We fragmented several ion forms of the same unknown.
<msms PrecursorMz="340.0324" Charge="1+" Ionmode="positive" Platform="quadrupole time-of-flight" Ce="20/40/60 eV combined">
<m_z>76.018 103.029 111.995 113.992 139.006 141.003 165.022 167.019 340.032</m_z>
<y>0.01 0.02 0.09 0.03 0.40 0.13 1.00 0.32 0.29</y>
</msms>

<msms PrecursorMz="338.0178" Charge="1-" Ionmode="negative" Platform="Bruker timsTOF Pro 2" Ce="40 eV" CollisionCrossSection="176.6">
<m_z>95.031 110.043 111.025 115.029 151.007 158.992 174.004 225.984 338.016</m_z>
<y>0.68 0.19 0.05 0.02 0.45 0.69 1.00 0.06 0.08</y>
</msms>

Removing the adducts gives 339.0251 from 340.0324 as [M+H]+; 339.0251 from 338.0178 as [M-H]-.
formula	C14H11ClFN3O2S
fragments	from the [M-H]- precursor, 225.984 C8H5ClN3OS-; 174.004 C6H5FNO2S-; 158.992 C6H4FO2S-; 151.007 C7H4ClN2-; 95.031 C6H4F-
smiles	O=S(=O)(NCc1cn2cc(Cl)ccc2n1)c1ccc(F)cc1
